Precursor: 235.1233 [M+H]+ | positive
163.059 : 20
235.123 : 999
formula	C16H14N2
rdbe	11
instrument	Orbitrap ID-X
collision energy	NCE 20
